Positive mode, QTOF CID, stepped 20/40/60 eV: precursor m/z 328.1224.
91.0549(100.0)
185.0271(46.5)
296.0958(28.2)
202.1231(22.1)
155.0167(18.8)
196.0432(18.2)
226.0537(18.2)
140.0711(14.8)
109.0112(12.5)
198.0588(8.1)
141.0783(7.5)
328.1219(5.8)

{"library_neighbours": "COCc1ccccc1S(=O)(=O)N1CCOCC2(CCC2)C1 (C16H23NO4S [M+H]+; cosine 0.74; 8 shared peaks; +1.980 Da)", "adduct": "[M+H]+", "candidate_formulas": "C15H21NO5S (+3.3 ppm), C13H15F6N3 (-5.8 ppm), C21H14FN3 (-6.3 ppm); 46 CHNOPSFCl formulas within 10 ppm", "formula": "C15H21NO5S", "precursor_ion": "C15H22NO5S+", "fragments": "296.0958 C14H18NO4S+, 226.0537 C10H12NO3S+, 196.0432 C9H10NO2S+, 185.0271 C8H9O3S+, 155.0167 C7H7O2S+, 140.0711 C7H10NO2+, 109.0112 C6H5S+, 91.0549 C7H7+", "diagnostic_ions": "91.0549 = benzyl/tropylium", "rdbe": "6", "smiles": "COCc1ccccc1S(=O)(=O)N1CCOC2(CCOC2)C1", "name": "9-[2-(methoxymethyl)benzenesulfonyl]-2,6-dioxa-9-azaspiro[4.5]decane"}
